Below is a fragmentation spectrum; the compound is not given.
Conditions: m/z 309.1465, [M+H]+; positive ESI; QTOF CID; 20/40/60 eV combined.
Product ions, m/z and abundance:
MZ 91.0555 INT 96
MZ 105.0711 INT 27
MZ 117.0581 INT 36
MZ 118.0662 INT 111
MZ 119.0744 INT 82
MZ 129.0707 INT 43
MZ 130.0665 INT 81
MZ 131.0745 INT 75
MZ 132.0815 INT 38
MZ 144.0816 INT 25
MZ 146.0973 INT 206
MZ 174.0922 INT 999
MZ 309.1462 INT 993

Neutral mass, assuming [M+H]+: 309.1465 - 1.0073 = 308.1392 Da.
Of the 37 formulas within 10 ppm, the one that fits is C16H16N6O (+2.2 ppm, RDBE 12).
Product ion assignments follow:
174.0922 C11H12NO+, loss of C5H5N5
146.0973 C10H12N+, loss of C6H5N5O
132.0815 C9H10N+, loss of C7H7N5O
131.0745 C9H9N+, loss of C7H8N5O
130.0665 C9H8N+, loss of C7H9N5O
129.0707 C10H9+, loss of C6H8N6O
119.0744 C8H9N+, loss of C8H8N5O
118.0662 C8H8N+, loss of C8H9N5O
91.0555 C7H7+, loss of C9H10N6O; benzyl/tropylium
Assign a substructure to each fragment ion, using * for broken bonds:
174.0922 *Cc1cccc(N2CCCC2=O)c1
91.0555 *Cc1cccc(*)c1
Taken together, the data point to O=C1CCCN1c1cccc(CNc2ncnc3[nH]ncc23)c1 (C16H16N6O).
